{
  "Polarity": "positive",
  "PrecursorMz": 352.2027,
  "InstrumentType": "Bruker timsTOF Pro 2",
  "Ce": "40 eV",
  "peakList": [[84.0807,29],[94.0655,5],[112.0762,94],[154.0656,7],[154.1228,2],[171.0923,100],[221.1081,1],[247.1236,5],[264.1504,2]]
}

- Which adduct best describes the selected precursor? [M+H]+
- Determine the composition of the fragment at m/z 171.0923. C11H11N2+
- Diagnostic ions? 84.0807 = tetrahydropyridinium (piperidine type)
- So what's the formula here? C21H25N3O2
- Structure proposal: CC(C)C(=O)N1CCC(C(=O)Nc2ncccc2-c2ccccc2)CC1
